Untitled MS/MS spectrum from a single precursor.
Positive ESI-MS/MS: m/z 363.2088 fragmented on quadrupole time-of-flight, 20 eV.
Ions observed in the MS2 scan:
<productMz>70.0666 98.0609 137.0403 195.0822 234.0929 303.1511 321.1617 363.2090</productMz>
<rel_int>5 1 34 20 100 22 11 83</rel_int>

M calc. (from [M+H]+): 363.2088 - 1.0073 = 362.2015 Da
Taking C20H27FN2O3 from the 41 candidates at 10 ppm (+2.6 ppm error, RDBE 8).
Assign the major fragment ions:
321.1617 C17H22FN2O3+, loss of propene (C3H6)
303.1511 C17H20FN2O2+, loss of C3H8O
234.0929 C13H13FNO2+, loss of C7H15NO
195.0822 C11H12FO2+, loss of C9H16N2O
137.0403 C8H6FO+, loss of C12H22N2O2
70.0666 C4H8N+, loss of C16H20FNO3; pyrrolinium (proline/pyrrolidine immonium)
Candidate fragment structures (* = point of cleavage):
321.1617 *OCc1cc(C(=O)N2CCC(C(=O)N3CCCC3)C2)ccc1F
303.1511 *Cc1cc(C(=O)N2CCC(C(=O)N3CCCC3)C2)ccc1F
234.0929 *Cc1cc(C(=O)N2CCC(C(*)=O)C2)ccc1F
195.0822 *C(=O)c1ccc(F)c(COC(C)C)c1
Compound: CC(C)OCc1cc(C(=O)N2CCC(C(=O)N3CCCC3)C2)ccc1F; Formula: C20H27FN2O3
